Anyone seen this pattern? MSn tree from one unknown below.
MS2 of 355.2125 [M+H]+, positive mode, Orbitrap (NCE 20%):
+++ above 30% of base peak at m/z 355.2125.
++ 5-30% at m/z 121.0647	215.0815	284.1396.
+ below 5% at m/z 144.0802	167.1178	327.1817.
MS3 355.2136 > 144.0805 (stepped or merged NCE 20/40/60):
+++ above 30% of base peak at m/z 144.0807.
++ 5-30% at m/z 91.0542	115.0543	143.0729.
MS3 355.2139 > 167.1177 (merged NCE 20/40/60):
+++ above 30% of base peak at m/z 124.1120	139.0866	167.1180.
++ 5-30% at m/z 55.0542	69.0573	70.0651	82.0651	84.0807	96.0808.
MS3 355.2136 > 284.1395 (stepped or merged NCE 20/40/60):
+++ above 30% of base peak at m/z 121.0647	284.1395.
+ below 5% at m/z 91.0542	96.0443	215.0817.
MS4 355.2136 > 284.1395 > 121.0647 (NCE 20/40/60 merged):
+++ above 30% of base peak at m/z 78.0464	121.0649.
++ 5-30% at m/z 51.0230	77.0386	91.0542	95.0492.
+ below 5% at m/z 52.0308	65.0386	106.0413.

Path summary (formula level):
C20H27N4O2+ -(C11H12N2O)-> C9H15N2O+
C20H27N4O2+ -(C4H9N)-> C16H18N3O2+ -(C8H9N3O)-> C8H9O+
FORMULA	C20H26N4O2
SMILES	COc1ccc(Cn2cc(C(=O)N3CCC(N4CCCC4)C3)cn2)cc1
